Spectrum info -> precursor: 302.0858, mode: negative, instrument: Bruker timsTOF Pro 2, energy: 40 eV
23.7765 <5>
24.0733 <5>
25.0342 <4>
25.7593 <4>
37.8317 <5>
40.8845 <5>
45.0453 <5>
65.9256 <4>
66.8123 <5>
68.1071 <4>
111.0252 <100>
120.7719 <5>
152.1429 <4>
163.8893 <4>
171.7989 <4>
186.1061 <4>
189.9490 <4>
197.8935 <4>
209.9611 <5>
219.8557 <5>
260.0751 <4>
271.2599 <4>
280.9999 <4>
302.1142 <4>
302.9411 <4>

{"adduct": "[M-H]-", "candidate_formulas": "C16H17NO3S (+0.5 ppm), C14H19F2NS2 (+1.2 ppm), C10H23Cl2N3OS (-2.7 ppm), C17H10FN5 (+3.5 ppm), C13H19Cl2N3O (+8.4 ppm); 45 CHNOPSFCl formulas within 10 ppm", "formula": "C16H17NO3S", "groups": "carboxylic acid; amide; benzene ring; thiophene", "smiles": "Cc1cc(C(=O)Nc2cccc(C(C)C(=O)O)c2)sc1C", "name": "2-[3-(4,5-dimethylthiophene-2-amido)phenyl]propanoic acid"}
